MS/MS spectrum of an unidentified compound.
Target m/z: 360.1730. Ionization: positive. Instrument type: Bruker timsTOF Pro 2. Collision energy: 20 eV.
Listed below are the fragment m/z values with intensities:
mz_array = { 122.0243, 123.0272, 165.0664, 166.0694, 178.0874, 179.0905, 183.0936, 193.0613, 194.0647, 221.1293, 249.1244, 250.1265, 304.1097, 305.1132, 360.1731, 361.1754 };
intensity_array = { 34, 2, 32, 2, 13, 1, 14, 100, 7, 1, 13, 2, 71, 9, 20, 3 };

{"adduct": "[M+H]+", "formula": "C19H22FN3O3", "groups": "amide; benzene ring; pyridine; aryl fluoride", "smiles": "CC(C)COc1ccc(C(=O)N(C)CC(=O)Nc2ccc(F)cc2)cn1", "name": "N-(4-fluorophenyl)-2-{N-methyl-1-[6-(2-methylpropoxy)pyridin-3-yl]formamido}acetamide"}
